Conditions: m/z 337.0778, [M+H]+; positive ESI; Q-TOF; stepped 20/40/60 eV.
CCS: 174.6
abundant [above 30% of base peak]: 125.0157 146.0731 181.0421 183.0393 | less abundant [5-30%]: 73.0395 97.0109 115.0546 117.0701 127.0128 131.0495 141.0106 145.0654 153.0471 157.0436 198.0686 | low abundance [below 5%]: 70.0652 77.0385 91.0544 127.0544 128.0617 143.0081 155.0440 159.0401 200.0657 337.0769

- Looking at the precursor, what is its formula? C16H18ClN2O2S+
- What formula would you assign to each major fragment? 181.0421 C10H10ClO+; 157.0436 C6H9N2OS+; 145.0654 C10H9O+; 141.0106 C7H6ClO+; 131.0495 C9H7O+; 125.0157 C7H6Cl+; 117.0701 C9H9+; 97.0109 C5H5S+
- Identify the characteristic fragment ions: 125.0157 = chlorobenzyl
- What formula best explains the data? C16H17ClN2O2S
- Which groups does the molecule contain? urea; benzene ring; thiophene; aryl chloride
- Annotated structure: O=C(NCc1ccsc1)NC1CCCOc2cc(Cl)ccc21
- What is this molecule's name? 1-(8-chloro-2,3,4,5-tetrahydro-1-benzoxepin-5-yl)-3-[(thiophen-3-yl)methyl]urea
